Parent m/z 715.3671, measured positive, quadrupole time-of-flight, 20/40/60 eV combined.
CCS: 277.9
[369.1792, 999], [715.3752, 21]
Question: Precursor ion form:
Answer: [2M+Na]+
Question: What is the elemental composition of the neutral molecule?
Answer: C19H26N2O4
